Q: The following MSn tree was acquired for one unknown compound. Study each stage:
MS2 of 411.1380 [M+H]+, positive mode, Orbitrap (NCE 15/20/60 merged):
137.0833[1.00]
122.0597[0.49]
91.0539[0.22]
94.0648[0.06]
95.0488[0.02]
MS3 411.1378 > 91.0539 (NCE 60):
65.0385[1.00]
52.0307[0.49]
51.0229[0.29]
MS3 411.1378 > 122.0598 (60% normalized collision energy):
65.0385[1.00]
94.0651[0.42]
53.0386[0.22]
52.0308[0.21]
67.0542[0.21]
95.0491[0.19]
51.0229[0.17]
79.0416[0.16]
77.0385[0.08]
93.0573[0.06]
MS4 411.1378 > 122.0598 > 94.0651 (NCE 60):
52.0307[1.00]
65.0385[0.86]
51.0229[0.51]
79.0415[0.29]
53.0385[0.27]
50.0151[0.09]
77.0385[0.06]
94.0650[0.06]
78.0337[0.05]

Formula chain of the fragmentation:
C22H23N2O4S+ -(C15H16N2O4S)-> C7H7+
C22H23N2O4S+ -(C15H15NO3S)-> C7H8NO+ -(CO)-> C6H8N+
{"formula": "C22H22N2O4S", "smiles": "COc1ccccc1N(C)S(=O)(=O)c1ccc(C(=O)NCc2ccccc2)cc1"}
